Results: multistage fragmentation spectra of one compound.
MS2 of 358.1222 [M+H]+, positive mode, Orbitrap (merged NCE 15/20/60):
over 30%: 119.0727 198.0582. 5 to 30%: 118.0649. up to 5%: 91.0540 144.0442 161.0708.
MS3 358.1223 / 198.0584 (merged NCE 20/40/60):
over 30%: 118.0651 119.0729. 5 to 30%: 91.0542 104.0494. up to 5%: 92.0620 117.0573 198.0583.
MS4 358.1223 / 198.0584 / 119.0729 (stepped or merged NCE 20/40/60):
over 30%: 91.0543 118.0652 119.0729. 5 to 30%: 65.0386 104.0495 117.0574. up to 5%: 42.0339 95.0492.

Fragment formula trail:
C18H20N3O3S+, minus C9H8N2O gives C9H12NO2S+, minus CH3O2S gives C8H9N+
- Elemental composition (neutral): C18H19N3O3S
- Structure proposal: c1c(CC#N)cccc1C(=O)NC(C)c1ccccc1NS(C)(=O)=O
